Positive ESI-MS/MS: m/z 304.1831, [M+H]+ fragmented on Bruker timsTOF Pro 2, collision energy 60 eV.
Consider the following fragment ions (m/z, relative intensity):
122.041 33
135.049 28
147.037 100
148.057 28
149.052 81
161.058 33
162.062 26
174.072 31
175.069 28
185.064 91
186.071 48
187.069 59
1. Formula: C17H22FN3O
2. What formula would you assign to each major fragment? 185.064 C12H8FN+, 149.052 C8H6FN2+, 147.037 C8H4FN2+
3. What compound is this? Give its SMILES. CC1CN(C2CCN(c3cccc(F)c3C#N)CC2)CCO1
